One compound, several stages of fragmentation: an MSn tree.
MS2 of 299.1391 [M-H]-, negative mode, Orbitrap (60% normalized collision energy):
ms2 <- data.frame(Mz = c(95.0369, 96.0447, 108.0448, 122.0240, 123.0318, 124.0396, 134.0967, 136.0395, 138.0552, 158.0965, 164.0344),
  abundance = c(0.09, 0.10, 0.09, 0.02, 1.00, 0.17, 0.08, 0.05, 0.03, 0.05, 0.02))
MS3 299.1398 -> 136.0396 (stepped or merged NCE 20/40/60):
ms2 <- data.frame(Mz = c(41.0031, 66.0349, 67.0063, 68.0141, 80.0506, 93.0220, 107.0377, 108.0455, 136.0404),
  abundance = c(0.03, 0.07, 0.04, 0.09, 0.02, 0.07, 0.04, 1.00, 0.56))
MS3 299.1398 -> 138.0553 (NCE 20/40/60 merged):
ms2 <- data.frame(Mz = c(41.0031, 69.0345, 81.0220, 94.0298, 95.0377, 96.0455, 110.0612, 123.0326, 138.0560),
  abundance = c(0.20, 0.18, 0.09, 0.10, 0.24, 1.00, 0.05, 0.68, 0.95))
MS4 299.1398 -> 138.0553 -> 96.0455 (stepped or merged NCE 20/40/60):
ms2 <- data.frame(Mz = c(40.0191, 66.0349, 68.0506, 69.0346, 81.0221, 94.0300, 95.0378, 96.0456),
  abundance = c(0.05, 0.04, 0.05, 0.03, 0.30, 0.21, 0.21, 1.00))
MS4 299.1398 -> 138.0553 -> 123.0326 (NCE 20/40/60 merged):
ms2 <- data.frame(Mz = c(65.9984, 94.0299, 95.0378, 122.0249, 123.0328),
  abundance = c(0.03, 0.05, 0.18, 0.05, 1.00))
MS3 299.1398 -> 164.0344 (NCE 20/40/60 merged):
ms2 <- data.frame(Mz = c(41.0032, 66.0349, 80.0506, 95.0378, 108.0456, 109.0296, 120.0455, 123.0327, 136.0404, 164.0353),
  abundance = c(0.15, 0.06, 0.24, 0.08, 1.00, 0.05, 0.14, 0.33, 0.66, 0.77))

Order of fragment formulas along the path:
C17H19N2O3- -(C10H13NO)-> C7H6NO2-
C17H19N2O3- -(C10H11NO)-> C7H8NO2- -(C2H2O)-> C5H6NO-
C17H19N2O3- -(C10H11NO)-> C7H8NO2- -(CH3)-> C6H5NO2-
C17H19N2O3- -(C9H13N)-> C8H6NO3-
Q: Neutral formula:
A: C17H20N2O3
Q: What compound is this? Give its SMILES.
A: Cc1[nH]ccc(=O)c1OCC(=O)Nc1ccc(C(C)C)cc1
